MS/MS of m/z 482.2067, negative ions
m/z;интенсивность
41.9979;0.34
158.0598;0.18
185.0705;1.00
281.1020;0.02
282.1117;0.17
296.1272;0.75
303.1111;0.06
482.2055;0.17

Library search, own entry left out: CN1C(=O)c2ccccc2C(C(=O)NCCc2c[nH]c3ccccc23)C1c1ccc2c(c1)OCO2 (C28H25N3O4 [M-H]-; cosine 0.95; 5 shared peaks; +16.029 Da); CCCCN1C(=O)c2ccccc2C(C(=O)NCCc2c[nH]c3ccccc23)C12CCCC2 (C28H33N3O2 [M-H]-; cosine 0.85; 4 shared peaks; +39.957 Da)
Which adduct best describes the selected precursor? [M-H]-
Formulas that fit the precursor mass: C16H34ClN9O4S (-0.7 ppm), C17H26F5N9O2 (+2.1 ppm), C18H35Cl2F4N5O (-3.1 ppm), C29H29N3O4 (-3.8 ppm); 109 CHNOPSFCl formulas within 5 ppm
Suggest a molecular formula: C29H29N3O4
Fingerprint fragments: 41.9979 = cyanate
Structure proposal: COc1ccc(C2C(C(=O)NCCc3c[nH]c4ccccc34)c3ccccc3C(=O)N2C)cc1OC
Which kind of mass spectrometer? Orbitrap ID-X
Energy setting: 20% (normalized)
